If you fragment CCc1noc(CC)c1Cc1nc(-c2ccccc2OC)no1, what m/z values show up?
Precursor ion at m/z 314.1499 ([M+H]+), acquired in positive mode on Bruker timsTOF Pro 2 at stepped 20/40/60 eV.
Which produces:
# over 30%
231.1139, 149.0714, 138.0920, 110.0604
# 5 to 30%
258.1247, 166.0870, 134.0484, 124.0764, 122.0607, 120.0451, 94.0661, 82.0655
CCS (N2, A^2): 170.2
